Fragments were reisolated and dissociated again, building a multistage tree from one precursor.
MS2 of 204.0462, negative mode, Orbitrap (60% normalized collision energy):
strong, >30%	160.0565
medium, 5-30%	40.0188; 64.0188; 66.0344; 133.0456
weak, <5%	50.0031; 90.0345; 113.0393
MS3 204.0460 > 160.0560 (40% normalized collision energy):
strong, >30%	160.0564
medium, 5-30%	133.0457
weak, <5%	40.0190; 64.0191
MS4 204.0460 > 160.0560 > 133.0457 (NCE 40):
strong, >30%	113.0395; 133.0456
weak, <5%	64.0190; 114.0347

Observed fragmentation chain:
C11H7FNO2- -(CO2)-> C10H7FN- -(CHN)-> C9H6F-
What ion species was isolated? [M-H]-. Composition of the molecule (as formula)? C11H8FNO2. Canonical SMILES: O=C(O)c1c[nH]cc1-c1ccc(F)cc1. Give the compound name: 4-(4-fluorophenyl)-1H-pyrrole-3-carboxylic acid.
